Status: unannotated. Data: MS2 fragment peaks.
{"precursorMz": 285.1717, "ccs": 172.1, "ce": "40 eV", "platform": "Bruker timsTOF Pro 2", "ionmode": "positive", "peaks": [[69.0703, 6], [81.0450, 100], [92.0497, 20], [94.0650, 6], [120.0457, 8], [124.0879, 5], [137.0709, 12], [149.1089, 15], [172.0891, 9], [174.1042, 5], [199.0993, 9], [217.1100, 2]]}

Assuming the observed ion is [M+H]+, M is 285.1717 - 1.0073 = 284.1644 Da.
Exam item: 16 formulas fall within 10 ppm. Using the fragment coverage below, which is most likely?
C13H21FN4O2 -1.5 ppm, 100%
C16H20N4O +2.5 ppm, 100%
C14H25N2O2P -3.3 ppm, 100%
C15H25ClN2O -3.9 ppm, 96%
Candidate C16H20N4O preferred (+2.5 ppm, RDBE 9); candidates such as C13H21FN4O2 achieve the same coverage only with more heteroatom kinds.
Main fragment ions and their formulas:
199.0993 C11H11N4+, loss of C5H10O
149.1089 C9H13N2+, loss of C7H8N2O
137.0709 C7H9N2O+, loss of C9H12N2
124.0879 C6H10N3+, loss of C10H11NO
120.0457 C7H6NO+, loss of C9H15N3
94.0650 C6H8N+, loss of C10H13N3O
92.0497 C6H6N+, loss of C10H15N3O
81.0450 C4H5N2+, loss of C12H16N2O
69.0703 C5H9+, loss of C11H12N4O
Candidate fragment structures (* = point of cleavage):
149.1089 *Cc1ccn(C2CCCC2)n1
137.0709 *NC(=O)c1ccnc(C)c1
120.0457 *C(=O)c1ccnc(C)c1
94.0650 *c1ccnc(C)c1
Solution: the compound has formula C16H20N4O and SMILES Cc1cc(C(=O)NCc2ccn(C3CCCC3)n2)ccn1.
